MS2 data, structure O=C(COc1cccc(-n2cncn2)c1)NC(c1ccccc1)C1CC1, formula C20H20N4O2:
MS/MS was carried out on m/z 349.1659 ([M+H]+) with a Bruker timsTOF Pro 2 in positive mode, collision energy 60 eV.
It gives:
77.039 4
79.042 29
91.055 100
103.055 6
106.053 12
115.055 13
116.063 25
128.063 6
129.071 14
131.086 17
133.064 33
135.056 5
145.064 6
146.071 5
161.059 30
162.067 31
174.067 25
219.088 6
Ion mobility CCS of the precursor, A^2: 178.0
